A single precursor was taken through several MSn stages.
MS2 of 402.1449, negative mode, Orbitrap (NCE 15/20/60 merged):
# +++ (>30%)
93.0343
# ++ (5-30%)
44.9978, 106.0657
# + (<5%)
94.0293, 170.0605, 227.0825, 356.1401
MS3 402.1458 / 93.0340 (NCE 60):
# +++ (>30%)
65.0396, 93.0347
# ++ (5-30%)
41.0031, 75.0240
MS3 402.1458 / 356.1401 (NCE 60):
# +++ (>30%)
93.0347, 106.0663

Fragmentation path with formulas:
C23H20N3O4-, minus C17H15N3O3 gives C6H5O-
C23H20N3O4-, minus CH2O2 gives C22H18N3O2-
- Note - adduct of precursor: [M+HCOO]-
- Which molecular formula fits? C22H19N3O2
- Give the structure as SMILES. CN(Cc1cc2ccccc2[nH]1)C(=O)c1cnccc1Oc1ccccc1
